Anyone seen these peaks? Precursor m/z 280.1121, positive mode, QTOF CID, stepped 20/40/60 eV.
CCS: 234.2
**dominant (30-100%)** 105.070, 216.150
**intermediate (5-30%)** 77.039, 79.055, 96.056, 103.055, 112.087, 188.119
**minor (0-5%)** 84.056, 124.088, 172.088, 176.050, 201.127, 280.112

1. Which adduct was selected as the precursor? [M+H]+
2. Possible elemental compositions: C13H17N3O2S (+2.4 ppm), C8H12F3N7O (-2.6 ppm), C11H19FNO4P (+4.5 ppm), C15H18ClNO2 (+7.9 ppm), C6H17F3N5O2P (-8.5 ppm); 24 CHNOPSFCl formulas within 10 ppm
3. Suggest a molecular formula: C13H17N3O2S
4. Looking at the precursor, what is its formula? C13H18N3O2S+
5. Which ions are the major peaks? 105.070 C8H9+, 103.055 C8H7+, 96.056 C4H6N3+, 79.055 C6H7+, 77.039 C6H5+
6. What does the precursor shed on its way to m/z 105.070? C5H9N3O2S
7. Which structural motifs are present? sulfone, benzene ring
8. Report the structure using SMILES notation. CCn1c(C)nnc1S(=O)(=O)Cc1ccc(C)cc1
